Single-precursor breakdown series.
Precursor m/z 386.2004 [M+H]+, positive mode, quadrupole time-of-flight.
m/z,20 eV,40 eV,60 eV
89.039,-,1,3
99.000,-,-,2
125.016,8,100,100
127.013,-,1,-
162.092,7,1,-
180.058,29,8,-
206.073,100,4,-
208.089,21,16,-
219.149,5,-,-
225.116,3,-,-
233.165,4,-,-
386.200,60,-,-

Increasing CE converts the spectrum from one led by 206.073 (C12H13ClN+) to one led by 125.016 (C7H6Cl+).
FRAGMENTS: 208.089 C12H15ClN+, 206.073 C12H13ClN+, 180.058 C10H11ClN+, 125.016 C7H6Cl+
FORMULA: C22H28ClN3O
SMILES: Clc1ccc(CN2CCC(NC3CCCOC3c3ccncc3)CC2)cc1
